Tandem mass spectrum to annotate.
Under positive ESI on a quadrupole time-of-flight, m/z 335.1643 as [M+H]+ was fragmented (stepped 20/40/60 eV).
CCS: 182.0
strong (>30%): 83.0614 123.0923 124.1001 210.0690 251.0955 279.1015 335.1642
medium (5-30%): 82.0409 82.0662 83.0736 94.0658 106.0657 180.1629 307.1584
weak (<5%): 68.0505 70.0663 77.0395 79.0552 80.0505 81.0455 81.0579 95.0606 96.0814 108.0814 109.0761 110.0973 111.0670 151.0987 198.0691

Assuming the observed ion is [M+H]+, M is 335.1643 - 1.0073 = 334.1570 Da.
Taking C17H23ClN4O from the 47 candidates at 10 ppm (+2.9 ppm error, RDBE 8).
Fragments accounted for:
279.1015 C13H16ClN4O+, loss of butene (C4H8)
210.0690 C11H13ClNO+, loss of C6H11N3
151.0987 C7H11N4+, loss of C10H13ClO
123.0923 C7H11N2+, loss of C10H13ClN2O
83.0736 C5H9N+, loss of C12H15ClN3O
82.0662 C5H8N+, loss of C12H16ClN3O
82.0409 C3H4N3+, loss of C14H20ClNO
80.0505 C5H6N+, loss of C12H18ClN3O
70.0663 C4H8N+, loss of C13H16ClN3O; pyrrolinium (proline/pyrrolidine immonium)
Pretty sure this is CC(C)(C)n1cc(CN2CCC(Oc3ccccc3Cl)C2)nn1 - formula checks out as C17H23ClN4O.
